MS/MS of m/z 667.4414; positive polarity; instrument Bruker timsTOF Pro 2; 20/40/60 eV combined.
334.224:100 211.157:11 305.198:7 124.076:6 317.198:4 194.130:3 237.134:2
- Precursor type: [2M+H]+
- Elemental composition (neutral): C17H27N5O2
- Give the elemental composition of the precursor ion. C34H55N10O4+
- Compound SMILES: Cn1c(CC2CCCCC2NC(=O)C=C2CCNCC2)n[nH]c1=O
